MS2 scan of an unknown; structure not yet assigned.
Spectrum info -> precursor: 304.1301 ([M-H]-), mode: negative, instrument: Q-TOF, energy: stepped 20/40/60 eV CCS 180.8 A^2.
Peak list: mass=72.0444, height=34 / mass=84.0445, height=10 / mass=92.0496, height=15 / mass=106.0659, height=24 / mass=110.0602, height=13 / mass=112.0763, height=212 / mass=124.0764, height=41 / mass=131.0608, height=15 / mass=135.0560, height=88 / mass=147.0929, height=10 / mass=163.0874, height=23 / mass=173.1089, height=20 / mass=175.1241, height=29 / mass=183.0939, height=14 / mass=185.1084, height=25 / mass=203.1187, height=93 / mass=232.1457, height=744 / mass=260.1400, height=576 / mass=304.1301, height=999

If [M-H]- is correct, the neutral compound is 304.1301 + 1.0073 = 305.1374 Da.
At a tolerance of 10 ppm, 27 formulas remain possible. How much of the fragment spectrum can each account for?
C15H19N3O4 -0.6 ppm, 100%
C9H20N7O3P +2.8 ppm, 100%
C12H20FN3O5 -4.3 ppm, 93%
C13H24NO5P -6.0 ppm, 93%
Coverage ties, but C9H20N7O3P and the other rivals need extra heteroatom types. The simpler C15H19N3O4 is right (-0.6 ppm; RDBE 8).
Sub-formulas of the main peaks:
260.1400 C14H18N3O2-, loss of carbon dioxide (CO2)
232.1457 C13H18N3O-, loss of C2O3
203.1187 C12H15N2O-, loss of C3H3NO3
135.0560 C7H7N2O-, loss of C8H11NO3
112.0763 C6H10NO-, loss of C9H8N2O3
Parts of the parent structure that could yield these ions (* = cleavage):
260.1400 *C1CCC(C(=O)NC)CN1C(=O)c1ncccc1C
203.1187 *C1CCC(*)N(C(=O)c2ncccc2C)C1
135.0560 *N(*)C(=O)c1ncccc1C
112.0763 *CCC(C*)C(=O)NC
Pretty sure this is CNC(=O)C1CCC(C(=O)O)N(C(=O)c2ncccc2C)C1 - formula checks out as C15H19N3O4.
